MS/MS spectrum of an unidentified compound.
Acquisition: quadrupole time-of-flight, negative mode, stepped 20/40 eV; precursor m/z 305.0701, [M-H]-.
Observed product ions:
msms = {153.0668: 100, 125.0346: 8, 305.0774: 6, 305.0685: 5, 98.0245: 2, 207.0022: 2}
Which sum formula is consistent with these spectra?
C15H15ClN2O3
Output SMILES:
O=C1CC(N(C(=O)Cc2ccccc2Cl)C2CC2)C(=O)N1
What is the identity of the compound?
2-(2-chlorophenyl)-N-cyclopropyl-N-(2,5-dioxopyrrolidin-3-yl)acetamide
